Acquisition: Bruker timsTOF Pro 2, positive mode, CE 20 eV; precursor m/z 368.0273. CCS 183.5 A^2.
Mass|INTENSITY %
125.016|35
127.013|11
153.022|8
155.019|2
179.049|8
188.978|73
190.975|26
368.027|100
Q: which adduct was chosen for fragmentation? [M+H]+
From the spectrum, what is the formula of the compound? C15H11ClFN3O3S
Give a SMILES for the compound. Cc1ccc(S(=O)(=O)Nc2nnc(-c3ccc(F)cc3)o2)cc1Cl
